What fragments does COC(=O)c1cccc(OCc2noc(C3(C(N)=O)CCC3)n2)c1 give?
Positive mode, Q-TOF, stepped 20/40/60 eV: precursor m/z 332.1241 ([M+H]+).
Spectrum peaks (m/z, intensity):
148.039/17 "C8H6NO2+"; 173.034/18 "C9H5N2O2+"; 189.067/14 "C10H9N2O2+"; 200.044/100 "C10H6N3O2+"; 201.029/33 "C10H5N2O3+"; 202.037/9 "C10H6N2O3+"; 233.053/93; 287.101/9 "C15H15N2O4+"
300.098/16 "C15H14N3O4+"; 332.125/11 "C16H18N3O5+"
Collision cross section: 180.7
